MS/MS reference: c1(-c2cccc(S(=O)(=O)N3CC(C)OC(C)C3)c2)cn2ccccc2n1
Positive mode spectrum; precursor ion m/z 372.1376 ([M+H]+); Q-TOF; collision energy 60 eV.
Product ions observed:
m/z & norm. int. & Annotation \\
78.035 & 6 & C5H4N+ \\
166.066 & 2 &  \\
167.073 & 5 &  \\
168.072 & 7 &  \\
192.069 & 12 &  \\
193.077 & 76 & C13H9N2+ \\
194.084 & 100 &  \\
275.050 & 3 &  \\
Ion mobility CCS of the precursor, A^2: 198.2
